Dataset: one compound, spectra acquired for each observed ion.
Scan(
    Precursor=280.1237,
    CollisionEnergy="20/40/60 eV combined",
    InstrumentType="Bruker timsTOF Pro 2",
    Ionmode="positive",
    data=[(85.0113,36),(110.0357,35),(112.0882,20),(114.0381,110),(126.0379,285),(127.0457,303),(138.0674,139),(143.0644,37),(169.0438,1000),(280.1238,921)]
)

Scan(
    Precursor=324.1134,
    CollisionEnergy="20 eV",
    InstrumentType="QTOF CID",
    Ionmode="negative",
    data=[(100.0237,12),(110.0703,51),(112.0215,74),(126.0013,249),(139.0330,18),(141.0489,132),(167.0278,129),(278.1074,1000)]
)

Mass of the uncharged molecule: 279.1164 from 280.1237 as [M+H]+, 279.1152 from 324.1134 as [M+HCOO]-.
Question: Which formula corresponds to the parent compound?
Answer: C12H17N5OS
Question: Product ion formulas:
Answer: from the [M+HCOO]- precursor, 278.1074 C12H16N5OS-, 167.0278 C7H7N2OS-, 141.0489 C6H9N2S-, 112.0215 C5H6NS-
Question: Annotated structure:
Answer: CCn1cc(NC(=O)NCc2sc(C)nc2C)cn1
Question: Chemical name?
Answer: 1-[(2,4-dimethyl-1,3-thiazol-5-yl)methyl]-3-(1-ethyl-1H-pyrazol-4-yl)urea
